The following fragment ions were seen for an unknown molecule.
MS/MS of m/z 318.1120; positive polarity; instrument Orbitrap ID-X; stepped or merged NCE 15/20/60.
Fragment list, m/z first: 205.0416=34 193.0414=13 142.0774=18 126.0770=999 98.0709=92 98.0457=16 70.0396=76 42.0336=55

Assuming [M+H]+, what neutral mass results? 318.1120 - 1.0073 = 317.1047 Da.
Of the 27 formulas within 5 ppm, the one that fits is C15H16ClN5O (+1.2 ppm, RDBE 10).
The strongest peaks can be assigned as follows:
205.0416 C12H10ClO+, loss of C3H7N5
126.0770 C4H8N5+, loss of C11H9ClO
Candidate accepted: CCn1nnc(NCc2ccc(-c3cccc(Cl)c3C)o2)n1, C15H16ClN5O.
